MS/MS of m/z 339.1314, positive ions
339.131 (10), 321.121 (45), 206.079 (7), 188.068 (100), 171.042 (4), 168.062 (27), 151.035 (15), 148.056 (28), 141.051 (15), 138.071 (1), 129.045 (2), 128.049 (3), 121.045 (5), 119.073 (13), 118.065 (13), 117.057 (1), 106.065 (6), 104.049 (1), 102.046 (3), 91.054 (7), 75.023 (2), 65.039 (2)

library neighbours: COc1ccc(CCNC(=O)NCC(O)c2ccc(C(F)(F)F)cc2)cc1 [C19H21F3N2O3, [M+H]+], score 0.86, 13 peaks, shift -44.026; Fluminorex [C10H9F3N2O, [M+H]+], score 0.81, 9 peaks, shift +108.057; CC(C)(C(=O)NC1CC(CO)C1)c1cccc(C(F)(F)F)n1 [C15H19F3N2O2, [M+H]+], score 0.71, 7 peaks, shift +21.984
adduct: [M+H]+
formula: C17H17F3N2O2
fragments: 321.121 C17H16F3N2O+, 188.068 C9H9F3N+, 168.062 C9H8F2N+
diagnostic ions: 91.054 = benzyl/tropylium
groups: alcohol, urea, benzene ring, trifluoromethyl
smiles: Cc1ccc(NC(=O)NCC(O)c2ccc(C(F)(F)F)cc2)cc1
instrument: Orbitrap ID-X, MSn scans merged into one pseudo-MS2
collision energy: NCE 15/20/30/40/60 merged
